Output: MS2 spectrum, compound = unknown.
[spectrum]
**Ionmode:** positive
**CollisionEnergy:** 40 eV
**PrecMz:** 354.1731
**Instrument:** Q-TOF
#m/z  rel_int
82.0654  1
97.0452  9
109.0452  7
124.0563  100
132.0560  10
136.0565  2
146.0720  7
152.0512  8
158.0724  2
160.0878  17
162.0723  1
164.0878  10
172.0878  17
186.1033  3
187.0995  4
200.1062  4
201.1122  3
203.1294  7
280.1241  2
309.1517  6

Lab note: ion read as [M+H]+, so M = 354.1731 - 1.0073 = 353.1658 Da.
Of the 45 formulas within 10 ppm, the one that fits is C19H20FN5O (+1.8 ppm, RDBE 12).
Annotated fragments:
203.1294 C11H15N4+, loss of C8H6FNO
164.0878 C10H11FN+, loss of C9H10N4O
152.0512 C8H7FNO+, loss of C11H14N4
132.0560 C7H6N3+, loss of C12H15FN2O
124.0563 C7H7FN+, loss of C12H14N4O
109.0452 C7H6F+, loss of C12H15N5O; fluorobenzyl
97.0452 C6H6F+, loss of C13H15N5O
Substructures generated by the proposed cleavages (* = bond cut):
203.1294 *N1CCCN(c2ncccc2C#N)CC1
152.0512 *C(C(N)=O)c1ccc(F)cc1
109.0452 *C(*)c1ccc(F)cc1
97.0452 *c1ccc(F)cc1
Hence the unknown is c1cnc(N2CCCN(C(C(N)=O)c3ccc(F)cc3)CC2)c(C#N)c1, corresponding to C19H20FN5O.
